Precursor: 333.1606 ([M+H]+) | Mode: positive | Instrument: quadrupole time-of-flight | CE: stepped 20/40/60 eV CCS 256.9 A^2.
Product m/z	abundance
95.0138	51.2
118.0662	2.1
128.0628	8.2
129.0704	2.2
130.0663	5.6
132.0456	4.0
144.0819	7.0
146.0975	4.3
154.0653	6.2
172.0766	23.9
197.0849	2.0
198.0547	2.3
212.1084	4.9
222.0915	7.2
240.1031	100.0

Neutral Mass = 332.1525
Precursor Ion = C21H21N2O2+
Formula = C21H20N2O2
Smiles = CC1CC(N(C(=O)c2ccco2)c2ccccc2)c2ccccc2N1
Name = N-(2-methyl-1,2,3,4-tetrahydroquinolin-4-yl)-N-phenylfuran-2-carboxamide
